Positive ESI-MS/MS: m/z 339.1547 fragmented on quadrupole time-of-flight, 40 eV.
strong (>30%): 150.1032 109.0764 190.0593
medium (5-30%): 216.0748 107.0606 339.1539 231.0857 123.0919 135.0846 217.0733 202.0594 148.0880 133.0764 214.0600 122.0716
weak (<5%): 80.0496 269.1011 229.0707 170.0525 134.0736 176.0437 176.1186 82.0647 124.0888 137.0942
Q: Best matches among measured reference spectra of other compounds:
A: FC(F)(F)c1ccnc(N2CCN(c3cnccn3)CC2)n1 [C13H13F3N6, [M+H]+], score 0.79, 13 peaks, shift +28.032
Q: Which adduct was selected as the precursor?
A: [M+H]+
Q: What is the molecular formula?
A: C15H17F3N6
Q: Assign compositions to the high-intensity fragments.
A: 190.0593 C7H7F3N3+, 150.1032 C8H12N3+, 109.0764 C6H9N2+
Q: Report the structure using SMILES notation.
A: N1(c2nccc(C(F)(F)F)n2)CCN(c2nc(C)cnc2C)CC1
